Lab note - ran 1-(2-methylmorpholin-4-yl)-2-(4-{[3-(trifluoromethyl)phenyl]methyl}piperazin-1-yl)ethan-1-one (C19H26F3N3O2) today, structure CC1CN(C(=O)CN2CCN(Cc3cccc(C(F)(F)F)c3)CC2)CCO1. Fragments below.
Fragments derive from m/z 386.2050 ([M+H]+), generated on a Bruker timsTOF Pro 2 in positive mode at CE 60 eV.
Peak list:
70.0652 108 C4H8N+
83.0602 22 C4H7N2+
97.0763 43 C5H9N2+
98.0840 115 C5H10N2+
109.0451 51 C7H6F+
133.0450 28
153.0513 26 C9H7F2+
159.0420 999 C8H6F3+
200.0686 25 C10H9F3N+
212.0681 26 C11H9F3N+
214.0837 124 C11H11F3N+
226.0828 20 C12H11F3N+
228.0992 27 C12H13F3N+
257.1262 36 C13H16F3N2+
Ion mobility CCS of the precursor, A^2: 190.2
